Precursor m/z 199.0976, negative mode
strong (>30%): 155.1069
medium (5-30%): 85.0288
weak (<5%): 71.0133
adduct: [M-H]-
formula: C10H16O4
fragments: 85.0288 C4H5O2-; 71.0133 C3H3O2-
smiles: CC1(C(=O)O)CCC(C(=O)O)C1(C)C
instrument: Orbitrap ID-X
collision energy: 60% (normalized)
